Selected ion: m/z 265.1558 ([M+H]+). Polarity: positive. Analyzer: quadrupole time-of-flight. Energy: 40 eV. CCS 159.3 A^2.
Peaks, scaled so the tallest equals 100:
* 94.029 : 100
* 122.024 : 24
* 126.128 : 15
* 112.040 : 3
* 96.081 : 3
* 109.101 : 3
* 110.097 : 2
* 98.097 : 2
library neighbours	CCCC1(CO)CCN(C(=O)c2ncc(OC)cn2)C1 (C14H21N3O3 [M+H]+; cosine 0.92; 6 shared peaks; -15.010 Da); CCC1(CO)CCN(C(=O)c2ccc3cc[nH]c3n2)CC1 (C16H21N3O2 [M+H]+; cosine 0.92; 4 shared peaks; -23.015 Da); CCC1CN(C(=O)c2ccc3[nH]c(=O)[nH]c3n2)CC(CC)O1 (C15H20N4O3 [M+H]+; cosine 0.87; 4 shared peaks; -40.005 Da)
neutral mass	264.1474
formula	C14H20N2O3
fragments	126.128 C8H16N+; 122.024 C6H4NO2+; 94.029 C5H4NO+
smiles	CCC1(CO)CCCN(C(=O)c2cccc(=O)[nH]2)C1
